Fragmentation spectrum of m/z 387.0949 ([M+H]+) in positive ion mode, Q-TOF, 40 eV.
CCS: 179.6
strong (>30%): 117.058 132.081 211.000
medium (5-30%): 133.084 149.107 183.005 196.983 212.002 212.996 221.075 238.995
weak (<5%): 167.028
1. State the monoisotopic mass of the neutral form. 386.0871
2. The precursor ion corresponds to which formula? C18H19N4O2S2+
3. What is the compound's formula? C18H18N4O2S2
4. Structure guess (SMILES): O=C(CSCc1cc(=O)n2ccsc2n1)NCC1(c2ccccn2)CC1
